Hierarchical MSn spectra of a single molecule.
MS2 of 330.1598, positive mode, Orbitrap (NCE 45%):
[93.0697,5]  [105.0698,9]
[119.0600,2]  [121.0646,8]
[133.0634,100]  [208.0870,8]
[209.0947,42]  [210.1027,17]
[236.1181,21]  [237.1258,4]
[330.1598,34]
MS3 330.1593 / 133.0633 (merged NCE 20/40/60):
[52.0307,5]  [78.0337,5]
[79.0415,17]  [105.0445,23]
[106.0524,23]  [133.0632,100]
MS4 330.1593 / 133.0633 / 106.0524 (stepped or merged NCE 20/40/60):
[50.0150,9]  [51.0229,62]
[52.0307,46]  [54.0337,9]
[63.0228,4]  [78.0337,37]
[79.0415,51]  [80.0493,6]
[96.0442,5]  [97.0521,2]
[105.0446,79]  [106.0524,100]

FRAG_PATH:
C21H20N3O+, minus C14H13O gives C7H7N3+, minus CHN gives C6H6N2+
Q: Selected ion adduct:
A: [M+H]+
Q: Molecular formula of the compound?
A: C21H19N3O
Q: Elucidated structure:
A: c1ccc(Nc2nc3ccccc3n2CCOc2ccccc2)cc1
Q: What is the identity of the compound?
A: N-[1-(2-phenoxyethyl)-1H-benzimidazol-2-yl]-N-phenylamine
